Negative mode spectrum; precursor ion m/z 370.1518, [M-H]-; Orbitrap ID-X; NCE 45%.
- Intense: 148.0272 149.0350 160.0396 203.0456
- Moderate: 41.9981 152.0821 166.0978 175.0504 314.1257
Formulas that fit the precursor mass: C18H21N5O4 (-0.7 ppm), C15H25ClF3N3O2 (+0.9 ppm), C14H25F3N3O3P (+1.4 ppm), C13H30ClN5OS2 (+2.8 ppm); 33 CHNOPSFCl formulas within 5 ppm. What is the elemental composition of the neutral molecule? C18H21N5O4. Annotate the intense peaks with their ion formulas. 314.1257 C15H16N5O3-, 203.0456 C10H7N2O3-, 160.0396 C9H6NO2-, 149.0350 C7H5N2O2-, 41.9981 CNO-. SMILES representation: Cc1noc(C2CCN(C(=O)Nc3ccc4c(c3)NC(=O)C(C)O4)CC2)n1.
